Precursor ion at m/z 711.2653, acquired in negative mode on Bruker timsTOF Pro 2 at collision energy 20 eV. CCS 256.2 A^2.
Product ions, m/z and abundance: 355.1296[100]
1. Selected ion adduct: [2M-H]-
2. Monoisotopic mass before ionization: 356.1372
3. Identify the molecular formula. C19H20N2O5
4. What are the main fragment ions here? 355.1296 C19H19N2O5-
